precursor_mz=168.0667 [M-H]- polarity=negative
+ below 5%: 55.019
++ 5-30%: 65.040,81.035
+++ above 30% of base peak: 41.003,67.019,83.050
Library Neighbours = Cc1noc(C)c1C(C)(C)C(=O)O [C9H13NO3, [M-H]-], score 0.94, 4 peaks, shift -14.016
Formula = C8H11NO3
Fragments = 81.035 C5H5O-, 67.019 C4H3O-, 55.019 C3H3O-, 41.003 C2HO-
Groups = carboxylic acid
Smiles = Cc1noc(C)c1C(C)C(=O)O
Instrument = Orbitrap ID-X
Collision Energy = 60% (normalized)
